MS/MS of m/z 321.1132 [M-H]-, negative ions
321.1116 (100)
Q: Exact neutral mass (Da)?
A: 322.1205
Q: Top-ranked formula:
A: C20H18O4
Q: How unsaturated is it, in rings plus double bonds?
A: 12
Q: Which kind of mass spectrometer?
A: Orbitrap ID-X
Q: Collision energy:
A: NCE 20%
